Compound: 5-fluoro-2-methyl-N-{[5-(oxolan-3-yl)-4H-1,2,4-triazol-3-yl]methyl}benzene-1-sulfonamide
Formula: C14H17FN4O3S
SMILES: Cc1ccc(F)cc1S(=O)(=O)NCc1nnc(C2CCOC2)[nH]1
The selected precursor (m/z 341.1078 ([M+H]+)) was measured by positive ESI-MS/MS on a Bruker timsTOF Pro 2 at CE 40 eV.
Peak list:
Big peaks: m/z 109.045 [C7H6F+], 122.072
Mid-size peaks: m/z 108.056 [C5H6N3+], 134.072 [C7H8N3+], 152.082 [C7H10N3O+]
Small peaks: m/z 68.049, 83.029, 167.094, 341.108 [C14H18FN4O3S+]
CCS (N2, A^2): 178.8
